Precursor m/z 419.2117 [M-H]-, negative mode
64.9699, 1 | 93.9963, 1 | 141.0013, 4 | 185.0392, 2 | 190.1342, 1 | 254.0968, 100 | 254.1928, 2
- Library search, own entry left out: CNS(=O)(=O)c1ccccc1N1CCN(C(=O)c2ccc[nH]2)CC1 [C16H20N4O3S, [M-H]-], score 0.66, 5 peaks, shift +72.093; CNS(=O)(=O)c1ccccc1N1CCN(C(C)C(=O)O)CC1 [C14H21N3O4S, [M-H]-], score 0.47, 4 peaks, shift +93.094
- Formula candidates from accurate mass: C13H28N10O6 (-0.8 ppm), C21H32N4O3S (-1.3 ppm), C12H32N6O10 (+2.3 ppm), C21H30ClFN6 (-3.5 ppm); 102 CHNOPSFCl formulas within 10 ppm
- What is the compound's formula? C21H32N4O3S
- SMILES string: CNS(=O)(=O)c1ccccc1N1CCN(C(=O)NCCC2CC3CCC2C3)CC1
- MS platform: Bruker timsTOF Pro 2
- Collision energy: 40 eV
- Collision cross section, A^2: 196.2
